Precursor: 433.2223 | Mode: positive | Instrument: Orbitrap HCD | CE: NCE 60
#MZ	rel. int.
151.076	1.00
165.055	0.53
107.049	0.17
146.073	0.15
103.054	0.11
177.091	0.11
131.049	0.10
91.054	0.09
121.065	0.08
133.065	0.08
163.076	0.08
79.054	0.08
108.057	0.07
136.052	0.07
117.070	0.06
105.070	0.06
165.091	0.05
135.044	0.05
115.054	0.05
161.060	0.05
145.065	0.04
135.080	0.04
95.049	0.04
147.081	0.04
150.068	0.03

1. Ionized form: [M+H]+
2. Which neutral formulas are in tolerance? C24H32O7 (+0.5 ppm), C20H29ClN8O (-0.6 ppm), C10H26F6N10O2 (+1.4 ppm), C23H30F2N4S (-2.1 ppm), C20H37ClF3O2P (-5.0 ppm); 66 CHNOPSFCl formulas within 5 ppm
3. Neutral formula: C24H32O7
4. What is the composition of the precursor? C24H33O7+
5. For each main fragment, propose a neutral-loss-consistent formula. 165.055 C9H9O3+, 151.076 C9H11O2+, 107.049 C7H7O+
6. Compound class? Lignans, neolignans and related compounds > Dibenzylbutane lignans
7. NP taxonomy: Shikimates and Phenylpropanoids / Lignans / Dibenzylbutane lignans
8. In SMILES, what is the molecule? COCC(Cc1ccc(OC)c(OC)c1)C(COC)Cc1cc(OC)c2c(c1)OCO2
9. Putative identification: Niranthin
